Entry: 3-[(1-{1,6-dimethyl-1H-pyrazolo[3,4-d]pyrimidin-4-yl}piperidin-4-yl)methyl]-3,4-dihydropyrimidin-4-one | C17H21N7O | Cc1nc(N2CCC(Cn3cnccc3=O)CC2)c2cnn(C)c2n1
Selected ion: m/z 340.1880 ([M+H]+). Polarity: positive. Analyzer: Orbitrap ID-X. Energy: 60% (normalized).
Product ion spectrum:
<pre>
69.0698  0.08
79.0542  0.14
81.0699  0.13
97.0397  0.06
122.0713  0.06
147.0666  0.90
149.0823  0.04
164.0932  0.17
176.0932  1.00
188.0932  0.09
190.1088  0.48
202.1089  0.10
214.1090  0.06
215.1290  0.04
216.1246  0.21
244.1558  0.45
</pre>
